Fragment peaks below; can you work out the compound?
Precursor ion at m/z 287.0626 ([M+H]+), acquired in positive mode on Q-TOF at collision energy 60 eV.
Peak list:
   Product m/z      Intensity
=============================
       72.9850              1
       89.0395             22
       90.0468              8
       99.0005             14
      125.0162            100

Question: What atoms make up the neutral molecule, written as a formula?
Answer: C12H15ClN2O2S
Question: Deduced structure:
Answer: CNC(=O)NC(=O)C(C)SCc1ccccc1Cl
Question: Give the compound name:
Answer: 1-(2-{[(2-chlorophenyl)methyl]sulfanyl}propanoyl)-3-methylurea
